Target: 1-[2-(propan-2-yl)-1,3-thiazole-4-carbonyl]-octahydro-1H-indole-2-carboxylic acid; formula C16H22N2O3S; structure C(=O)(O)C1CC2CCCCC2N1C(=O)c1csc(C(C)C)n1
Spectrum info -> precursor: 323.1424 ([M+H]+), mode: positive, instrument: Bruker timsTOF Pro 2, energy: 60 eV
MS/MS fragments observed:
Abundant [30-100%]: m/z 154.032 [C7H8NOS+]	83.990 [C3H2NS+]
Less abundant [5-30%]: m/z 126.038 [C6H8NS+]	84.974
Low abundance [0-5%]: m/z 79.055 [C6H7+]	82.065 [C5H8N+]	81.070 [C6H9+]	136.022 [C7H6NS+]	124.113 [C8H14N+]	109.010 [C6H5S+]
CCS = 175.7
